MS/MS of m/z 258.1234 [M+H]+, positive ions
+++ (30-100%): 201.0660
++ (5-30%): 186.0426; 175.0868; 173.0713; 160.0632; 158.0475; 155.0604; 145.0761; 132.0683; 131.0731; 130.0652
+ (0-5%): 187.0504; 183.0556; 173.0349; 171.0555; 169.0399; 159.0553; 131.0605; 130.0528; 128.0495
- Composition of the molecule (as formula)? C14H15N3O2
- Groups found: urea, benzene ring, pyridine
- Report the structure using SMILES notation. c1(=O)ccc2ccc(NC(=O)NC3CC3)cc2n1C
- MS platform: Orbitrap ID-X
- Collision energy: 60% (normalized)
